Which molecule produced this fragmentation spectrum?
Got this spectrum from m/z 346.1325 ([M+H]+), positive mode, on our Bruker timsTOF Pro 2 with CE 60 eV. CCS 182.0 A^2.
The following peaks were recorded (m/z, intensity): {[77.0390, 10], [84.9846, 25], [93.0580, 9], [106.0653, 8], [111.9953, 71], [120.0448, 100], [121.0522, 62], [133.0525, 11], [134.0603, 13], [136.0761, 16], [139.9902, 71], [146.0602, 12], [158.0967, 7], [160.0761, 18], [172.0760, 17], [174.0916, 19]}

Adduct [M+H]+ -> M = 346.1325 - 1.0073 = 345.1252 Da
Accurate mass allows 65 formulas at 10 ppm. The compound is C18H20ClN3O2 (+2.4 ppm, 10 rings plus double bonds).
Going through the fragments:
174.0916 C11H12NO+, loss of C7H9ClN2O
172.0760 C11H10NO+, loss of C7H11ClN2O
160.0761 C10H10NO+, loss of C8H11ClN2O
139.9902 C6H3ClNO+, loss of C12H18N2O
136.0761 C8H10NO+, loss of C10H11ClN2O
120.0448 C7H6NO+, loss of C11H15ClN2O
111.9953 C5H3ClN+, loss of C13H18N2O2
Fragment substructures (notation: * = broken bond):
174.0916 *C1CCN(c2ccccc2OC)C1
172.0760 *CC1CCN(c2ccccc2O*)C1
160.0761 *Oc1ccccc1N1CCC(*)C1
139.9902 *C(=O)c1ccncc1Cl
Hence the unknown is COc1ccccc1N1CCC(CNC(=O)c2ccncc2Cl)C1, corresponding to C18H20ClN3O2.
